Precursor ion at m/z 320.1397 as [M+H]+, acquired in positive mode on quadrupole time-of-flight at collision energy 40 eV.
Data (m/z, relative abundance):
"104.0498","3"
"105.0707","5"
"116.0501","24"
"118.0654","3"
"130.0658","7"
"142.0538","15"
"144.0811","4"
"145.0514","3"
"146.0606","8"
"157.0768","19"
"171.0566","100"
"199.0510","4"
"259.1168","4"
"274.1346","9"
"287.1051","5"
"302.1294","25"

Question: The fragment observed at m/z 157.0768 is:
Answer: C10H9N2+
Question: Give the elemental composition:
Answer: C19H17N3O2
Question: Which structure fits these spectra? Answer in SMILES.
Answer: Cc1ccc(C)c(NC(=O)c2nn(-c3ccccc3)ccc2=O)c1
